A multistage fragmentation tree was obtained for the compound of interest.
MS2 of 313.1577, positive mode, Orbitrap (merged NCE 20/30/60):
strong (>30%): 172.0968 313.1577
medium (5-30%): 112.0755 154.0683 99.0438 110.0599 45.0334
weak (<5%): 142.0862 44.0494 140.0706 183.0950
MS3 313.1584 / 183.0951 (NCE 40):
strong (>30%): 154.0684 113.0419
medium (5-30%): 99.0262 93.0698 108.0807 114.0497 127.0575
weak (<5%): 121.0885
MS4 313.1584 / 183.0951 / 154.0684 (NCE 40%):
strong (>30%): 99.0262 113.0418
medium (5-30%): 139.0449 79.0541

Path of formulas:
C15H25N2O3S+, minus C6H10O3 gives C9H15N2S+, minus CH3N gives C8H12NS+
Question: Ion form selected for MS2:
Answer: [M+H]+
Question: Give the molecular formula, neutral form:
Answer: C15H24N2O3S
Question: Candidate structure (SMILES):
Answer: COC1(C(=O)O)CCN(Cc2nc(C(C)(C)C)cs2)CC1
